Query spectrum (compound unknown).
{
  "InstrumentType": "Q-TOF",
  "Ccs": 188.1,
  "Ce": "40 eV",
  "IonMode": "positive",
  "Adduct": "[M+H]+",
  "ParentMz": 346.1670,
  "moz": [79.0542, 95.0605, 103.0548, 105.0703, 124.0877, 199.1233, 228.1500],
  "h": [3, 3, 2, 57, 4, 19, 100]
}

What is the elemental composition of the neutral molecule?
C20H19N5O
Structure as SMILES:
N#Cc1c[nH]c(C(=O)N2CCc3c(ncn3CCc3ccccc3)C2)c1
